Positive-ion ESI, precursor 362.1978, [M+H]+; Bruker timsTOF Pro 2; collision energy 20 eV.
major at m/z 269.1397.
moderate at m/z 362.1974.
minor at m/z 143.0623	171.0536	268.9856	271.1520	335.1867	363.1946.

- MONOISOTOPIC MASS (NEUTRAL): 361.1903
- Formula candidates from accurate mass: C21H23N5O (+0.7 ppm), C19H28N3O2P (-3.8 ppm), C10H25F2N7O5 (+5.5 ppm), C18H33ClNO2P (-8.9 ppm); 43 CHNOPSFCl formulas within 10 ppm
- Formula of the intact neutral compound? C21H23N5O
- Molecular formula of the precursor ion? C21H24N5O+
- For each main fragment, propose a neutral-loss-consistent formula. 269.1397 C15H17N4O+; 143.0623 C9H7N2+
- Putative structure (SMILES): O=C(c1ccc(-n2ccnc2)cc1)N1CCN(CCc2ccncc2)CC1
